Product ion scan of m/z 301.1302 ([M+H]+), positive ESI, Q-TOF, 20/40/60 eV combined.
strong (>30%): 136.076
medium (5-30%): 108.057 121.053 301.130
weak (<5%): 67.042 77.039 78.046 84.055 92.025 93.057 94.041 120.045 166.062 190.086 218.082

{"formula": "C15H16N4O3", "rdbe": "10", "smiles": "COc1ccc(N2CC(C(=O)Nc3cn[nH]c3)CC2=O)cc1"}
